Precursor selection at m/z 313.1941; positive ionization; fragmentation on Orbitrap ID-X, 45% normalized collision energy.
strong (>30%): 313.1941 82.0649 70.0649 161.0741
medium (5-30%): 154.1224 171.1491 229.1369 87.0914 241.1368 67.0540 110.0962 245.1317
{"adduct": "[M+H]+", "neutral_mass": "312.1871", "precursor_ion": "C16H29N2O2S+", "fragments": "161.0741 C6H13N2OS+; 82.0649 C5H8N+; 70.0649 C4H8N+", "diagnostic_ions": "70.0649 = pyrrolinium (proline/pyrrolidine immonium)", "formula": "C16H28N2O2S", "rdbe": "4", "groups": "amide; tertiary amine; thioether; pyrrolidine", "smiles": "O=C(CSC1CCCC1)NC1CCN(C2CCOCC2)C1"}
